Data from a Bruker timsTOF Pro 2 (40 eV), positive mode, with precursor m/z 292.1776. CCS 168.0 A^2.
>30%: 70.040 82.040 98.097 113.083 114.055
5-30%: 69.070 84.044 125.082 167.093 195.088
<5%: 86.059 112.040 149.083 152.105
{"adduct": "[M+H]+", "neutral_mass": "291.1695", "precursor_ion": "C14H22N5O2+", "formula": "C14H21N5O2", "groups": "amide, lactam", "smiles": "CN(Cc1nnc[nH]1)C(=O)C1CC(=O)N(C2CCCC2)C1"}
